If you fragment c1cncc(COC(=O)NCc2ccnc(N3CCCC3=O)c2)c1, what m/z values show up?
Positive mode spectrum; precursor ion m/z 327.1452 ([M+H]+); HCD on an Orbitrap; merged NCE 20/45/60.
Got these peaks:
|M/Z|Abundance (%)|
|---|---|
|65.0383|17|
|92.0491|100|
|94.0648|3|
|110.0597|6|
|181.0759|2|
|190.0973|3|
|266.1290|6|
|283.1556|11|
|327.1451|91|
